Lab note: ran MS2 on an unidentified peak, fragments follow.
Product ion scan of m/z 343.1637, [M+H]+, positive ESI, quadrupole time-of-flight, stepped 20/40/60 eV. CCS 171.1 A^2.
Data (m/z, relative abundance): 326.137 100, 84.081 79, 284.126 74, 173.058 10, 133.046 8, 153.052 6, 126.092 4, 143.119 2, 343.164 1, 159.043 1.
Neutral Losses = H3N (ammonia) to 326.137
Formula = C17H21F3N2O2
Smiles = NC(=O)CC1CCCCN1C(=O)CCc1ccc(C(F)(F)F)cc1
